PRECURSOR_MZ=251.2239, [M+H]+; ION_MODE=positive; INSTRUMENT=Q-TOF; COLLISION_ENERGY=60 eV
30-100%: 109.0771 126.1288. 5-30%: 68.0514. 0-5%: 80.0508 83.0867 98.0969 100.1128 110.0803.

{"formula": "C14H26N4", "smiles": "Cc1n[nH]c(C)c1CNCCN1CCCC(C)C1"}
